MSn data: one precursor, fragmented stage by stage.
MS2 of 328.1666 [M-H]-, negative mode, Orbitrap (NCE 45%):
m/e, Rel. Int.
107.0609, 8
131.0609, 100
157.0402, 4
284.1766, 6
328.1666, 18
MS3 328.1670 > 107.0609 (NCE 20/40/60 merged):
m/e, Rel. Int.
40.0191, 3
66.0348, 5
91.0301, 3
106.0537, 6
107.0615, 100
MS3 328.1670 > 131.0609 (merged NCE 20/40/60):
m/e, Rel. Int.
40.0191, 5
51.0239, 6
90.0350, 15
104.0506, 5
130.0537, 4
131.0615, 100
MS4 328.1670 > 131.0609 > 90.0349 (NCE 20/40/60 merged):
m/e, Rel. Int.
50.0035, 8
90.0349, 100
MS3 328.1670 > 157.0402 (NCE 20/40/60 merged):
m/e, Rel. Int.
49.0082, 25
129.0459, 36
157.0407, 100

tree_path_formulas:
C18H22N3O3- -(C10H15NO3)-> C8H7N2- -(C2H3N)-> C6H4N-
C18H22N3O3- -(C9H17NO2)-> C9H5N2O-
formula	C18H23N3O3
smiles	O=C(O)C(C)(C)C1CCCN(C(=O)c2cn3c(C)cccc3n2)C1
